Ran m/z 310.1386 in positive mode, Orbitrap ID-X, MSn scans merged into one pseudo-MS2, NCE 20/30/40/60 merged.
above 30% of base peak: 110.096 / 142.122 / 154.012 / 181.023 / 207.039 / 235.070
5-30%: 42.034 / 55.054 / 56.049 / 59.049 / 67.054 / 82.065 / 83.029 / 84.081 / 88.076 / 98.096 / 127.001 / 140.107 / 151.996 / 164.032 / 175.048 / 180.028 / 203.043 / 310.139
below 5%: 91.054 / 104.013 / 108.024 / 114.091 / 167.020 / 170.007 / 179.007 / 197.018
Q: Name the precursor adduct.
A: [M+H]+
Q: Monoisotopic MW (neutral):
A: 309.1311
Q: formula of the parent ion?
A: C15H21FN3OS+
Q: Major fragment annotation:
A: 235.070 C12H12FN2S+, 207.039 C10H8FN2S+, 181.023 C8H6FN2S+, 142.122 C8H16NO+, 110.096 C7H12N+
Q: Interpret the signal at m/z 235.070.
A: C12H12FN2S+
Q: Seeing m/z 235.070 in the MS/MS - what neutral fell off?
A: C3H9NO
Q: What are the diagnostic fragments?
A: 84.081 = tetrahydropyridinium (piperidine type)
Q: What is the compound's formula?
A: C15H20FN3OS
Q: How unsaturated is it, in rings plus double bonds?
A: 7
Q: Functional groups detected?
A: methoxy; tertiary amine; benzene ring; piperidine; thiazole; aryl fluoride
Q: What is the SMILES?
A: COCCN1CCC(Nc2nc3cccc(F)c3s2)CC1
